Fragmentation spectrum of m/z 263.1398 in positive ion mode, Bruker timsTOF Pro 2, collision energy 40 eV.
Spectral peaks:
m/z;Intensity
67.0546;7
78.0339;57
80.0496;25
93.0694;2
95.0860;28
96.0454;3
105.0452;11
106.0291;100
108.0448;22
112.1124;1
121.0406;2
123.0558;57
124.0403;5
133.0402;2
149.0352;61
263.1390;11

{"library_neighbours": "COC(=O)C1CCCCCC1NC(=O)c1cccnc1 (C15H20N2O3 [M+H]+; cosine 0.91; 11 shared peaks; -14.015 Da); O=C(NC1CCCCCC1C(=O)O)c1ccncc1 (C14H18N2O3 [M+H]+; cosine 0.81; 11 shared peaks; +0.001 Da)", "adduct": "[M+H]+", "formula": "C14H18N2O3", "precursor_ion": "C14H19N2O3+", "fragments": "123.0558 C6H7N2O+; 106.0291 C6H4NO+; 95.0860 C7H11+; 80.0496 C5H6N+; 78.0339 C5H4N+", "smiles": "O=C(NC1CCCCCC1C(=O)O)c1cccnc1", "name": "2-(pyridine-3-amido)cycloheptane-1-carboxylic acid"}
